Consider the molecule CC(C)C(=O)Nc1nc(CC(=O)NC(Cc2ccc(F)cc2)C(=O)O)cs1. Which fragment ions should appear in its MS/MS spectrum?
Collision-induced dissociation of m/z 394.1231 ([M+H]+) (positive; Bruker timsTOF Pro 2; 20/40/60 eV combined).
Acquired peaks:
113.0174:54 118.0658:4 138.0722:20 141.0124:28 159.0228:8 183.0594:29 184.0707:4 211.0545:17 229.0650:10 278.0769:13 324.0823:30 348.1186:46 394.1246:100
CCS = 187.0
